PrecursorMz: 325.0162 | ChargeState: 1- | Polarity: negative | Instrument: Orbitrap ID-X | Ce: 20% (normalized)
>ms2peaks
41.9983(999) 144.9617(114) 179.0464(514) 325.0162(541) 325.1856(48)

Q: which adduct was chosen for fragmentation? [M-H]-
Provide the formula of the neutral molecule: C14H12Cl2N2O3
Structure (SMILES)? O=C(NCCNC(=O)c1ccc(Cl)cc1Cl)c1ccco1
